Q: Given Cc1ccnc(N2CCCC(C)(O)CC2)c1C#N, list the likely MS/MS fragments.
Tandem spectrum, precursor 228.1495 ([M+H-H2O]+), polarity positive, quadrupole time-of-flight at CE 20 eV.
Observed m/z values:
m/e & Int. & annotation \\
93.0707 & 11 & C7H9+ \\
95.0862 & 100 & C7H11+ \\
119.0606 & 3 & C7H7N2+ \\
133.0764 & 4 & C8H9N2+ \\
134.0720 & 30 & C7H8N3+ \\
146.0721 & 69 & C8H8N3+ \\
160.0872 & 81 & C9H10N3+ \\
172.0874 & 10 & C10H10N3+ \\
228.1499 & 96 & C14H18N3+ \\
CCS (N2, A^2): 155.7
